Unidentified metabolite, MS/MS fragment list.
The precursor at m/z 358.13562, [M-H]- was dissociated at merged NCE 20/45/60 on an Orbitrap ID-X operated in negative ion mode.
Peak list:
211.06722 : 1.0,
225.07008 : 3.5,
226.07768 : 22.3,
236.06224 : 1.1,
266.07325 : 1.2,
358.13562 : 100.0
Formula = C22H18FN3O
Groups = amide; benzene ring; pyridine; imidazole; aryl fluoride
Name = N-[2-(4-fluorophenyl)imidazo[1,2-a]pyridin-3-yl]-3-phenylpropanamide
Smiles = c12ccccn1c(NC(=O)CCc1ccccc1)c(-c1ccc(F)cc1)n2
